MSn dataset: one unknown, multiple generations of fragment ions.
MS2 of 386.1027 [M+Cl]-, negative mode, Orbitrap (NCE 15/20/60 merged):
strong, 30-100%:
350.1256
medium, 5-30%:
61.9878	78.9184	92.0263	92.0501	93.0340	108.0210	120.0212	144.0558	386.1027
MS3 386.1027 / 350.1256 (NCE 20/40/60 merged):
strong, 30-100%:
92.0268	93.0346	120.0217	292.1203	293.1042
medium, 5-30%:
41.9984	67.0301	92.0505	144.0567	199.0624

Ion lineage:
C18H17ClN5O3-, minus ClH gives C18H16N5O3-
{"formula": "C18H17N5O3", "smiles": "NC(=O)COc1ccc(C(=O)NCc2ccnc(-n3ccnc3)c2)cc1"}
